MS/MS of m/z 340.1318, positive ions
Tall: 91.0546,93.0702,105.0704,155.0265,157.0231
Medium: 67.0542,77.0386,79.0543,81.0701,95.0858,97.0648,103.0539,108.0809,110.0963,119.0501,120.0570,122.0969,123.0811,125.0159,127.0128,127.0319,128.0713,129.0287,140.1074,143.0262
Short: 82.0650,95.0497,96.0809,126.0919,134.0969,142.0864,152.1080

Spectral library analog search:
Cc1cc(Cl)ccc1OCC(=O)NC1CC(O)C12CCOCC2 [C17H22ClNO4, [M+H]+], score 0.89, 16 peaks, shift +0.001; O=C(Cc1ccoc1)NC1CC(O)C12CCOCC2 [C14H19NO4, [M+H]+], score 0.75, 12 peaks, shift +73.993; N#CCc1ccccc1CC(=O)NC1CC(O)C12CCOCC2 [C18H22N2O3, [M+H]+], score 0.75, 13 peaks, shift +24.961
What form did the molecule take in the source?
[M+H]+
Possible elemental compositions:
C17H22ClNO4 (+2.3 ppm), C15H24ClF2NOS (+3.0 ppm), C15H27ClFNS2 (-3.6 ppm), C10H19ClFN7O3 (+6.9 ppm), C13H18FN7OS (-9.5 ppm); 59 CHNOPSFCl formulas within 10 ppm
Suggest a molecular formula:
C17H22ClNO4
Identify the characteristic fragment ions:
125.0159 = chlorobenzyl, 77.0386 = phenyl
Report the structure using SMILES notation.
Cc1ccc(Cl)c(OCC(=O)NC2CC(O)C23CCOCC3)c1
Instrument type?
Bruker timsTOF Pro 2
Which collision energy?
40 eV
Collision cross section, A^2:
177.4
